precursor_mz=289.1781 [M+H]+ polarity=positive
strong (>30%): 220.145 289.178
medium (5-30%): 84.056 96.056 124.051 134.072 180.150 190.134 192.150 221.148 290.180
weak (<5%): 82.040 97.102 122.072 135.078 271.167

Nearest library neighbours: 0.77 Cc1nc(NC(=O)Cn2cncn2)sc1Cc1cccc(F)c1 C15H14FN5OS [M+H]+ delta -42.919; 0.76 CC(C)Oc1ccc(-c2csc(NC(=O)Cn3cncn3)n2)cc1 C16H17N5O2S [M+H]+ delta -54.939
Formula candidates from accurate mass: C11H21FN6O2 (-0.6 ppm), C14H20N6O (+3.3 ppm), C8H22F2N6O3 (-4.6 ppm), C18H24O3 (-6.0 ppm), C9H20F4N6 (+7.9 ppm); 15 CHNOPSFCl formulas within 10 ppm
Formula: C14H20N6O
For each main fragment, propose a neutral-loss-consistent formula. 220.145 C12H18N3O+, 192.150 C11H18N3+, 190.134 C11H16N3+, 180.150 C10H18N3+, 124.051 C5H6N3O+
Groups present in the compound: amide; pyrazole
Give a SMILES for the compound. O=C(Cn1cncn1)Nc1cc(C2CCCCCC2)[nH]n1
Which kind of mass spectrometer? Bruker timsTOF Pro 2
Which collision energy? stepped 20/40/60 eV
CCS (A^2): 176.1
